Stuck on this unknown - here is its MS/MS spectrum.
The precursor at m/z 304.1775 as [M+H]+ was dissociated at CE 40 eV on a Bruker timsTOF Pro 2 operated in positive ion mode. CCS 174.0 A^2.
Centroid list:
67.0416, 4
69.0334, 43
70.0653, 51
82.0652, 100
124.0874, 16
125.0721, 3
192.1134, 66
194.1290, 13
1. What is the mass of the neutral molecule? 303.1695
2. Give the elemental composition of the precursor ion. C15H22N5O2+
3. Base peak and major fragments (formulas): 194.1290 C10H16N3O+, 192.1134 C10H14N3O+, 124.0874 C6H10N3+, 82.0652 C5H8N+, 70.0653 C4H8N+, 67.0416 C4H5N+
4. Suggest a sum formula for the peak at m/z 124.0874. C6H10N3+
5. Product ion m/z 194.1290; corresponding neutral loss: C5H6N2O
6. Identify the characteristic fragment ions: 70.0653 = pyrrolinium (proline/pyrrolidine immonium)
7. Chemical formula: C15H21N5O2
8. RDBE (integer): 8
9. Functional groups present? tertiary amine, pyrrolidine
10. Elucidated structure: CC(C)c1nnc(CN2CCCC2c2noc(C3CC3)n2)o1
